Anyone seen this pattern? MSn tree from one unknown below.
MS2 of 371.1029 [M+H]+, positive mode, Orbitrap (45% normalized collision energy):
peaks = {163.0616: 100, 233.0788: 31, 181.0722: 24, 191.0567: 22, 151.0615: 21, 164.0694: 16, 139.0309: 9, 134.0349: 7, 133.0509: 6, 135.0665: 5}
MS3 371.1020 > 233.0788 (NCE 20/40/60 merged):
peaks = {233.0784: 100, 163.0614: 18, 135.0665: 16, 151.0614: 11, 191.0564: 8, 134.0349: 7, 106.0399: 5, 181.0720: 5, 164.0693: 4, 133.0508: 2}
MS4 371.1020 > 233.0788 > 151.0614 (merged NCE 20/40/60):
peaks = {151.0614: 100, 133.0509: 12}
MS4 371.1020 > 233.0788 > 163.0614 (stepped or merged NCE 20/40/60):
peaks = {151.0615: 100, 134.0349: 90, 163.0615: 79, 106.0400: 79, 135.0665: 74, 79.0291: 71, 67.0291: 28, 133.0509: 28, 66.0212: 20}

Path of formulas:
C17H16ClN6O2+ -(C8H7Cl)-> C9H9N6O2+ -(C3H2N2O)-> C6H7N4O+
C17H16ClN6O2+ -(C8H7Cl)-> C9H9N6O2+ -(C2H2N2O)-> C7H7N4O+
1. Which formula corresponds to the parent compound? C17H15ClN6O2
2. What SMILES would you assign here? Cn1cnc2ncn(Cc3nc(CCc4ccc(Cl)cc4)no3)c(=O)c21
